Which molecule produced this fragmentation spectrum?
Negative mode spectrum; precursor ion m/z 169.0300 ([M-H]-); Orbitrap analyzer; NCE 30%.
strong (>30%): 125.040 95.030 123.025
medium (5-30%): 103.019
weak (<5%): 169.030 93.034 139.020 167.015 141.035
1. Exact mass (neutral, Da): 170.0379
2. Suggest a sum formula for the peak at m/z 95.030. C6H4F-
3. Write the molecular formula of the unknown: C8H7FO3
4. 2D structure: O=C(O)C(O)c1ccc(F)cc1
5. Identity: 4-Fluoromandelic acid
